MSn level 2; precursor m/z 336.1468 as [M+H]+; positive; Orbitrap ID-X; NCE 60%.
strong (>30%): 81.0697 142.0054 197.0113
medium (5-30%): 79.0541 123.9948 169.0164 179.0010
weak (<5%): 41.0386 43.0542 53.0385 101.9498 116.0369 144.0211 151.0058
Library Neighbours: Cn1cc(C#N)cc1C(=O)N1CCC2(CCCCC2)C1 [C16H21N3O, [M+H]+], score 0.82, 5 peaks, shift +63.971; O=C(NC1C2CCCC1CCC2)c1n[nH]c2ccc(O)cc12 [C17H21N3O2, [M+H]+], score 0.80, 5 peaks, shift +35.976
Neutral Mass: 335.1401
Candidate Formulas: C17H22ClN3O2 (-1.6 ppm), C9H19FN9O2P (+3.5 ppm), C14H22FNO7 (+4.5 ppm); 24 CHNOPSFCl formulas within 5 ppm
Formula: C17H22ClN3O2
Precursor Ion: C17H23ClN3O2+
Fragments: 179.0010 C8H4ClN2O+, 81.0697 C6H9+, 79.0541 C6H7+
Smiles: CC(C)OC1CCC(NC(=O)c2ncc3cc(Cl)ccn23)CC1
Name: 7-chloro-N-[4-(propan-2-yloxy)cyclohexyl]imidazo[1,5-a]pyridine-3-carboxamide
